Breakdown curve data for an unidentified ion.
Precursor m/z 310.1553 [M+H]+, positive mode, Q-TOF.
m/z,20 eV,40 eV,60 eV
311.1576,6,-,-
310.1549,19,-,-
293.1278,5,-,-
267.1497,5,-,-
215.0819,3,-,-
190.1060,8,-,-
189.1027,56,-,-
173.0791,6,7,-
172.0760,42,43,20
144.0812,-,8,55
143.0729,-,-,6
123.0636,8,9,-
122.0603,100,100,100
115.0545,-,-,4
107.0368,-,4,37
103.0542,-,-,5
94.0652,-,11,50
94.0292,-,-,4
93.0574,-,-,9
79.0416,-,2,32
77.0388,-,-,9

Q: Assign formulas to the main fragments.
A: 189.1027 C11H13N2O+; 172.0760 C11H10NO+; 144.0812 C10H10N+; 122.0603 C7H8NO+; 107.0368 C6H5NO+; 94.0652 C6H8N+; 79.0416 C5H5N+
Q: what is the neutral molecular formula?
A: C18H19N3O2
Q: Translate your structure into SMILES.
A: CCc1[nH]ccc1C(=O)NCc1cc2ccccc2n(C)c1=O
